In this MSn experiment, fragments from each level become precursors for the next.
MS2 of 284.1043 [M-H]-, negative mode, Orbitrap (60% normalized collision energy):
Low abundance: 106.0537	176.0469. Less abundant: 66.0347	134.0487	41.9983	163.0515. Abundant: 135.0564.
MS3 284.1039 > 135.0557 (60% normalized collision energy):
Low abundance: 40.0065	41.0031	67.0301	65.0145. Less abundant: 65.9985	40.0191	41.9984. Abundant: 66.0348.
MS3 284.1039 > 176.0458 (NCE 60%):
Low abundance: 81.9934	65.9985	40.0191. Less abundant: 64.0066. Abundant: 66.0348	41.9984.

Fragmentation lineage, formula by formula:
C15H14N3O3- -(C8H7NO2)-> C7H7N2O-
C15H14N3O3- -(C7H8O)-> C8H6N3O2-
What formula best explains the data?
C15H15N3O3
Resolved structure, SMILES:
O=C(NOCc1ccccc1)c1cnc(C2CC2)[nH]c1=O
